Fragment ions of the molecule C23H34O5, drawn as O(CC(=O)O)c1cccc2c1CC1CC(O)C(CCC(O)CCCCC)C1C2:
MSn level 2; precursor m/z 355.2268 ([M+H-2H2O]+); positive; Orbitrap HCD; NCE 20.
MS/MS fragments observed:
95.0852 ... 75 | 151.1480 ... 58 | 191.0703 ... 59 | 203.0706 ... 100 | 215.0705 ... 56 | 217.0864 ... 60 | 243.1020 ... 70 | 355.2276 ... 69
